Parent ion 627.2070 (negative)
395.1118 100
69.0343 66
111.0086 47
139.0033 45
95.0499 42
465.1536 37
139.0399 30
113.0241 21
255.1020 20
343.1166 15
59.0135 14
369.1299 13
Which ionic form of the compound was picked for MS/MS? [M-H]-. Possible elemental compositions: C32H33ClN8O2S (+1.1 ppm), C45H28N2O2 (-1.3 ppm), C32H36O13 (-2.1 ppm), C35H39Cl2FO5 (-2.5 ppm); 444 CHNOPSFCl formulas within 5 ppm. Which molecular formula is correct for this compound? C32H36O13. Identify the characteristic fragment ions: 113.0241 = hexuronic-acid or hexose ring fragment, 59.0135 = acetate or sugar cross-ring ion. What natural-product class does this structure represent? Terpenoids; Monoterpenoids. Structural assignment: CC=C1C(OC2OC(CO)C(O)C(O)C2O)OC=C2C(=O)OCCc3ccc(O)c(c3)Oc3ccc(cc3)CCOC(=O)CC21. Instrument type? Orbitrap ID-X. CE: NCE 20/30/60 merged.
